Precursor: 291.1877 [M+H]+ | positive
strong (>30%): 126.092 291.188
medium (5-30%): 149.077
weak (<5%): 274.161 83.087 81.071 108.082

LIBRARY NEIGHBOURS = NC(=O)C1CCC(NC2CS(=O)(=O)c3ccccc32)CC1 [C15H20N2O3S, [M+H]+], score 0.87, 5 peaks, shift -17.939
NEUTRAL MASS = 290.1794
FORMULA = C17H23FN2O
FRAGMENTS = 274.161 C17H21FNO+; 149.077 C10H10F+; 126.092 C7H12NO+; 83.087 C6H11+
SMILES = NC(=O)C1CCCC(NC2CC(c3ccc(F)cc3)C2)C1
INSTRUMENT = Bruker timsTOF Pro 2
COLLISION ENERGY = 20 eV
CCS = 172.6
